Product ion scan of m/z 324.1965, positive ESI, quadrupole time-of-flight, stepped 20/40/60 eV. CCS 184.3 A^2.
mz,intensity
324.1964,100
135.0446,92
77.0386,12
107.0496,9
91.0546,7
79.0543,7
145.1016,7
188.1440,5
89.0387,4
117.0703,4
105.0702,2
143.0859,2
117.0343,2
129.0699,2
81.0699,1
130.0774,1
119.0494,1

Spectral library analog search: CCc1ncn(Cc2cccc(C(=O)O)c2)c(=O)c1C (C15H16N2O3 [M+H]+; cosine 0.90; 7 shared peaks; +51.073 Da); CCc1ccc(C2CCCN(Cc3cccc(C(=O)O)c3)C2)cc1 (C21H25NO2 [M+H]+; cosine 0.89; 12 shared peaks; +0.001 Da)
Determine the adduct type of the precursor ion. [M+H]+
So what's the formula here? C21H25NO2
Main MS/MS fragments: 135.0446 C8H7O2+, 107.0496 C7H7O+, 77.0386 C6H5+
Are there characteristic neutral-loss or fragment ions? 91.0546 = benzyl/tropylium; 77.0386 = phenyl
Functional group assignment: carboxylic acid, tertiary amine, benzene ring
Report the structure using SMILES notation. CC1(c2ccccc2)CCCN(Cc2cccc(C(=O)O)c2)CC1
Which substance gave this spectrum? 3-[(4-methyl-4-phenylazepan-1-yl)methyl]benzoic acid
